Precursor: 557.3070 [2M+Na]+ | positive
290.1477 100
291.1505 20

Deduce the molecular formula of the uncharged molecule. C13H21N3O3. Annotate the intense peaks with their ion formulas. 290.1477 C13H21N3NaO3+. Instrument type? Bruker timsTOF Pro 2. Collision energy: 20/40/60 eV combined. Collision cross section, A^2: 219.4.
